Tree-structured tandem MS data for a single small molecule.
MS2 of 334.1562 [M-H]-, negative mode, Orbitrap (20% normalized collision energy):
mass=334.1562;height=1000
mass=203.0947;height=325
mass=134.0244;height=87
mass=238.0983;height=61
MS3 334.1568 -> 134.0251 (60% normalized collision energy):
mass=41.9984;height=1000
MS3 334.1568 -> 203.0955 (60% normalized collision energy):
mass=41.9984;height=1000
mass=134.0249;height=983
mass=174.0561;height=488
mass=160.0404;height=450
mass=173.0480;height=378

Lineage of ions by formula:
C20H20N3O2- -(C13H16N2)-> C7H4NO2-
C20H20N3O2- -(C8H7N2)-> C12H13NO2-
{"formula": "C20H21N3O2", "smiles": "O=C(Nc1cccc(OCc2cn3ccccc3n2)c1)C1CCCC1"}
